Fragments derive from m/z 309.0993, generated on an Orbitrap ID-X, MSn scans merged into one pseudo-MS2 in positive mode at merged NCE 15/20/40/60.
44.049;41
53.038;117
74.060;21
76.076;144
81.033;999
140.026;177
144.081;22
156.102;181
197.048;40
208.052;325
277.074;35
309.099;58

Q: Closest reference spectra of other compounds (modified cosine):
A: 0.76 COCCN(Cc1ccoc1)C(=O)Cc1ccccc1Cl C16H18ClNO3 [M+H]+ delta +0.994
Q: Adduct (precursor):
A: [M+H]+
Q: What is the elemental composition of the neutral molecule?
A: C15H17ClN2O3
Q: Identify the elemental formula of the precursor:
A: C15H18ClN2O3+
Q: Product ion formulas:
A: 156.102 C8H14NO2+; 81.033 C5H5O+; 76.076 C3H10NO+
Q: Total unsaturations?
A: 8
Q: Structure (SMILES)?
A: COCCN(Cc1ccoc1)C(=O)Nc1ccccc1Cl
